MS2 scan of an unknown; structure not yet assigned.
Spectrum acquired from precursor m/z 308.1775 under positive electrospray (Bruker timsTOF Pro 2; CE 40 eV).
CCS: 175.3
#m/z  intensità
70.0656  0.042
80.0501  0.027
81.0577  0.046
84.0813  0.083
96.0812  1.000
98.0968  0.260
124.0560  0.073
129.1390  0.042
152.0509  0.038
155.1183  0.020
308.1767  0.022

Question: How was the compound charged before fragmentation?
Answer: [M+H]+
Question: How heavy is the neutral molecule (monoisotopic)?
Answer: 307.1696
Question: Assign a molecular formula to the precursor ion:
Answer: C16H23FN3O2+
Question: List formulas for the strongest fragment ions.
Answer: 152.0509 C8H7FNO+; 129.1390 C7H17N2+; 124.0560 C7H7FN+; 98.0968 C6H12N+; 96.0812 C6H10N+; 84.0813 C5H10N+; 81.0577 C5H7N+; 70.0656 C4H8N+
Question: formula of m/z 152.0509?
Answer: C8H7FNO+
Question: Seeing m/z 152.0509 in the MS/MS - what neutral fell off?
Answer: C8H16N2O
Question: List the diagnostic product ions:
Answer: 70.0656 = pyrrolinium (proline/pyrrolidine immonium)
Question: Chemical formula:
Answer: C16H22FN3O2
Question: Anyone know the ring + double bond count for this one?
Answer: 7
Question: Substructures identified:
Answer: amide, tertiary amine, benzene ring, pyrrolidine, aryl fluoride
Question: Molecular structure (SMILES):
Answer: Cc1cccc(NC(=O)C(=O)N(C)CC2CCN(C)C2)c1F
